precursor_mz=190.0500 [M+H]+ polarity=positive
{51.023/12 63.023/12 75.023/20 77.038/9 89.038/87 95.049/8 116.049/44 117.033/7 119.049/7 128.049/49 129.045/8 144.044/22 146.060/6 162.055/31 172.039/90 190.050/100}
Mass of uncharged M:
189.0426
Formula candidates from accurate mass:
C10H7NO3 (+0.7 ppm), C8H9F2NS (+1.8 ppm), C5H10F3NOS (-4.2 ppm)
Neutral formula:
C10H7NO3
Composition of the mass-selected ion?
C10H8NO3+
Diagnostic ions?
77.038 = phenyl
What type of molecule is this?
Isoquinolines and derivatives
What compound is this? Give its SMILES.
O=C(O)c1c[nH]c(=O)c2ccccc12
MS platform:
Orbitrap ID-X, MSn scans merged into one pseudo-MS2
Which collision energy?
stepped or merged NCE 20/40/45/60
